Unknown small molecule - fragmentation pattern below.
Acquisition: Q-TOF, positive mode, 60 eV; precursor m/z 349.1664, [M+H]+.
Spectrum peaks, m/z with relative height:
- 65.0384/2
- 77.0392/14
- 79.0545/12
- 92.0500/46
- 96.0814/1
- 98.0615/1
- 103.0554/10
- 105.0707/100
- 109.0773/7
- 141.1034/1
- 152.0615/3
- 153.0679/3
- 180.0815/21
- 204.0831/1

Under [M+H]+, neutral M equals 349.1664 - 1.0073 = 348.1591 Da.
Of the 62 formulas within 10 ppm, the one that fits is C20H20N4O2 (+1.4 ppm, RDBE 13).
Interpreting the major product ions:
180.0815 C13H10N+, loss of C7H11N3O2
109.0773 C6H9N2+, loss of C14H12N2O2
105.0707 C8H9+, loss of C12H12N4O2
103.0554 C8H7+, loss of C12H14N4O2
92.0500 C6H6N+, loss of C14H15N3O2
79.0545 C6H7+, loss of C14H14N4O2
77.0392 C6H5+, loss of C14H16N4O2; phenyl
Candidate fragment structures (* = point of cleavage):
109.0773 *NCc1ccccn1
105.0707 *Cc1ccc(C)cc1
103.0554 *Cc1ccc(C)cc1
92.0500 *Cc1ccccn1
ID: Cc1ccc(Cn2cccc(NC(=O)NCc3ccccn3)c2=O)cc1  FORMULA: C20H20N4O2
